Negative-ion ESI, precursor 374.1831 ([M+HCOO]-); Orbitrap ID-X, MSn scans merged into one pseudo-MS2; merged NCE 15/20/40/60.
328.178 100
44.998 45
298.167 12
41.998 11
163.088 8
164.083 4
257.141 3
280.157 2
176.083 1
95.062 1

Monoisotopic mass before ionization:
329.1852
Neutral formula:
C17H23N5O2
Molecular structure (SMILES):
Cc1c(C2OCCC2NC(=O)c2ccnc(N(C)C)c2)cnn1C
